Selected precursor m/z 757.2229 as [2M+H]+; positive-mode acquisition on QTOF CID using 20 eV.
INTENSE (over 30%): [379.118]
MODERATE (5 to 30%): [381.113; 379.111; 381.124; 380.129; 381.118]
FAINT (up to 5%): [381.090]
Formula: C17H19ClN4O4
